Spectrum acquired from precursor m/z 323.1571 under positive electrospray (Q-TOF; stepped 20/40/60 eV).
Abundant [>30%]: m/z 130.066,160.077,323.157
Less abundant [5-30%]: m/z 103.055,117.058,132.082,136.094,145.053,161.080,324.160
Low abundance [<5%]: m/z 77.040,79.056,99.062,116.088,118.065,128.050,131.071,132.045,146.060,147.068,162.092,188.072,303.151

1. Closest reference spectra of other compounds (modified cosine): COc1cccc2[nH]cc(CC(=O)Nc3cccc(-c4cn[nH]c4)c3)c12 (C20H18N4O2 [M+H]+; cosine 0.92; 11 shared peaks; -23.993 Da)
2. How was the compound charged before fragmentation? [M+H]+
3. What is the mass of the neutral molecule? 322.1493
4. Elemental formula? C17H20F2N2O2
5. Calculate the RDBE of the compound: 8
6. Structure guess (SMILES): COc1cccc2[nH]cc(CC(=O)NC3CCC(F)(F)CC3)c12
